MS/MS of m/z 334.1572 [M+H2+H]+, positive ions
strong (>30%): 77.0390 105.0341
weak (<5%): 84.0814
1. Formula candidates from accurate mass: C17H21N3O2S (-3.5 ppm), C13H17N9S (+4.6 ppm), C13H24ClF2NO4 (-5.8 ppm), C15H18ClN7 (+9.2 ppm); 55 CHNOPSFCl formulas within 10 ppm
2. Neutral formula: C17H21N3O2S
3. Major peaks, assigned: 105.0341 C7H5O+, 77.0390 C6H5+
4. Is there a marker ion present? 77.0390 = phenyl
5. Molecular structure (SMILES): N(C(C)=O)c1cccc(C(C)NC(=O)NC(C)c2cccs2)c1
6. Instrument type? Bruker timsTOF Pro 2
7. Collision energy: 40 eV
8. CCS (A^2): 185.3
